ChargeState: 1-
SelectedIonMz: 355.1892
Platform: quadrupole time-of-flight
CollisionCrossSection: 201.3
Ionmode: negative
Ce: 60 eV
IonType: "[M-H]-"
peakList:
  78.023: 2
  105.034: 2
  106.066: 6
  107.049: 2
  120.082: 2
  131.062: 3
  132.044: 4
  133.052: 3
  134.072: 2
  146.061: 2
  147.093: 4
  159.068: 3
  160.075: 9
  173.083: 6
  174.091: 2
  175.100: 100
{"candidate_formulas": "C18H24N6O2 (+1.1 ppm), C18H32N2OS2 (+2.4 ppm), C17H28F4O3 (-2.8 ppm), C10H28N8O4S (+3.0 ppm), C10H29ClN10S (-5.9 ppm); 49 CHNOPSFCl formulas within 10 ppm", "formula": "C18H24N6O2", "smiles": "CCCc1noc(CCCC(=O)Nc2ccc3nnc(C(C)C)n3c2)n1"}
